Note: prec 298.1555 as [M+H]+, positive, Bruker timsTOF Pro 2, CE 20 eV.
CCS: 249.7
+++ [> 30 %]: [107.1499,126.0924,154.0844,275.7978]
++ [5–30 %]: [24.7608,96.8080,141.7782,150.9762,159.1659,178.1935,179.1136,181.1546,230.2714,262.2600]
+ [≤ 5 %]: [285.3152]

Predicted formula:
C17H19N3O2
Calculated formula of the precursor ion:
C17H20N3O2+
Which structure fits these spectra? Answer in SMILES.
N#Cc1cccc2c1CCN2C(=O)CN1CCCCCC1=O
What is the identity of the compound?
1-[2-(2-oxoazepan-1-yl)acetyl]-2,3-dihydro-1H-indole-4-carbonitrile
